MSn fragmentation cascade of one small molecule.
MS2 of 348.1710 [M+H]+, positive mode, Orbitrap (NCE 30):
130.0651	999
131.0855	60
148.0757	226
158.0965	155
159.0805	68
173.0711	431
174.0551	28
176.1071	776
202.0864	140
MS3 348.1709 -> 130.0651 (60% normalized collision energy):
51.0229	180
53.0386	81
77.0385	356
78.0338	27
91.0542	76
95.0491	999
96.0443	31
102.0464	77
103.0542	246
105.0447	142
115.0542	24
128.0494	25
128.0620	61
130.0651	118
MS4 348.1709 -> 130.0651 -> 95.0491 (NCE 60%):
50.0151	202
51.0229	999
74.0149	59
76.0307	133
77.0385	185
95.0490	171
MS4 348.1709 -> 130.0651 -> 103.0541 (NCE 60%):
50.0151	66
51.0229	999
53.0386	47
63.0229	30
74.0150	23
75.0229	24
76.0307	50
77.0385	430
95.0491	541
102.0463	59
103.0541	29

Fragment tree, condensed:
C21H22N3O2+ -(C12H14N2O2)-> C9H8N+ -(CHN)-> C8H7+
1. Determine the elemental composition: C21H21N3O2
2. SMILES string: O=C(NCc1cccc2cc[nH]c12)N1CCC2(C1)OCc1ccccc12
